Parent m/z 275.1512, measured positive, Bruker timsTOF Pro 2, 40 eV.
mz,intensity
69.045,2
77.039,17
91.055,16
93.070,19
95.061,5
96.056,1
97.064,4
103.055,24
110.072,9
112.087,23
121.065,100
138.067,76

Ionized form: [M+H]+. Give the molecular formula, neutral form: C14H18N4O2. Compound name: 3-(1,5-dimethyl-1H-pyrazol-3-yl)-1-[2-(4-hydroxyphenyl)ethyl]urea. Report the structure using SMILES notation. Cc1cc(NC(=O)NCCc2ccc(O)cc2)nn1C.
